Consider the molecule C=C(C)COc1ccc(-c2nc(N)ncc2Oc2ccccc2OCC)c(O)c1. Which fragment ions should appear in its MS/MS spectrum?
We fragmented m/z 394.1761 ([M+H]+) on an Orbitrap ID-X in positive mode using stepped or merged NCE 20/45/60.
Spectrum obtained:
          m/z Rel. Int. [%]
     394.1763           100
     270.1237            36
     109.0283            31
     202.0610            20
     242.0923            15
     241.0842             9
     224.0816             8
     256.1079             7
      81.0332             7
     230.0925             5
     254.0920             5
     294.0875             4
     201.0531             4
     214.0974             3
     202.0971             3
     228.0765             3
